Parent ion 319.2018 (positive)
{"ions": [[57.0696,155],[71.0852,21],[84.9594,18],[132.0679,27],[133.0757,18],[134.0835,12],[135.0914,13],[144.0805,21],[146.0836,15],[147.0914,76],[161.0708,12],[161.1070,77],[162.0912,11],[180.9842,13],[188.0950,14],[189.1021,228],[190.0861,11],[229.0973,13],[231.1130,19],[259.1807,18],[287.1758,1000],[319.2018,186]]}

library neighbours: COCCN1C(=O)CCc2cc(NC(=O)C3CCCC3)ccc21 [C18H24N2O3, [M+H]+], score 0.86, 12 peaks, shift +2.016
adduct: [M+H]+
formula: C18H26N2O3
precursor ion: C18H27N2O3+
fragments: 287.1758 C17H23N2O2+, 189.1021 C11H13N2O+, 161.1070 C10H13N2+, 147.0914 C9H11N2+, 57.0696 C4H9+
groups: amide, lactam, methoxy, benzene ring
name: N-[1-(2-METHOXYETHYL)-2-OXO-1,2,3,4-TETRAHYDROQUINOLIN-6-YL]-3,3-DIMETHYLBUTANAMIDE
smiles: COCCN1C(=O)CCc2cc(NC(=O)CC(C)(C)C)ccc21
instrument: Orbitrap ID-X
collision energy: stepped or merged NCE 20/30/60
